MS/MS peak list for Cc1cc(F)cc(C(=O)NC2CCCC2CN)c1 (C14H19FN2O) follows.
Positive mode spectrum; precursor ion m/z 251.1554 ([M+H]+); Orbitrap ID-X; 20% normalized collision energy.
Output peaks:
mass = [81.0699,137.0398,154.0663,234.1291,251.1555]
height = [0.03,0.25,0.12,1.00,0.28]
label = ["C6H9+","C8H6FO+","C8H9FNO+","C14H17FNO+","C14H20FN2O+"]
